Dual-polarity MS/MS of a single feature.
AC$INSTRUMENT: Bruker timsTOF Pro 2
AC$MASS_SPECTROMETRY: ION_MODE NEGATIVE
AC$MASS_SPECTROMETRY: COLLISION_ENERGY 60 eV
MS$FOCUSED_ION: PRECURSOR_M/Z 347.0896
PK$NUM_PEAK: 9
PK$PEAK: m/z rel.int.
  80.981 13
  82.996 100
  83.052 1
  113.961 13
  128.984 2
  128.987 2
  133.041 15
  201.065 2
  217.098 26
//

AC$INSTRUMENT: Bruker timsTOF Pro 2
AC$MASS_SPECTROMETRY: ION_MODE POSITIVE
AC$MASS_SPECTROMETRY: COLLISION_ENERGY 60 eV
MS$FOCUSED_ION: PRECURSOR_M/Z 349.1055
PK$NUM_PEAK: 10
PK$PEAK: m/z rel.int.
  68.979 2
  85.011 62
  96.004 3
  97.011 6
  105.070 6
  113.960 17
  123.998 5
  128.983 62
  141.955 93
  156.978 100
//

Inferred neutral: 348.0969 from 347.0896 as [M-H]-; 348.0982 from 349.1055 as [M+H]+
FORMULA	C17H20N2O2S2
FRAGMENTS	from the [M+H]+ precursor, 156.978 C6H5OS2+; 141.955 C5H2OS2+; 128.983 C5H5S2+; 113.960 C4H2S2+; 85.011 C4H5S+
SMILES	C(=O)(Nc1cccc(NC(=O)C(C)(C)C)c1)c1sccc1SC
